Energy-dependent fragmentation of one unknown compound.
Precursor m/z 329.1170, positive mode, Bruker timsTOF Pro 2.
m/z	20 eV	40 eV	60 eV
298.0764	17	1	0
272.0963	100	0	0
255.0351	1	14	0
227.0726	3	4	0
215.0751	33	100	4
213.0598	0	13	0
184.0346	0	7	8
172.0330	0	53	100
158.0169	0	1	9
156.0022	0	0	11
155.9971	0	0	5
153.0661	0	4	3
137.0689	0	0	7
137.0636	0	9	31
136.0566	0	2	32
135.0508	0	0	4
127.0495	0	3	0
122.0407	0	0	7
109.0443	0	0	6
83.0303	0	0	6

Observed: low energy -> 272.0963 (C12H16ClFN3O+) base peak; high energy -> 172.0330 (C8H8ClFN+) base peak.
Question: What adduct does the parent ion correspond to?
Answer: [M+H]+
Question: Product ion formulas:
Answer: 298.0764 C13H14ClFN3O2+, 272.0963 C12H16ClFN3O+, 255.0351 C11H9ClFN2O2+, 215.0751 C10H13ClFN2+, 213.0598 C10H11ClFN2+, 172.0330 C8H8ClFN+, 156.0022 C7H4ClFN+, 137.0636 C8H8FN+
Question: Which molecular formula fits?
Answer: C14H18ClFN4O2
Question: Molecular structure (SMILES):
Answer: CNC(=O)NCC(=O)N1CCN(c2ccc(F)cc2Cl)CC1
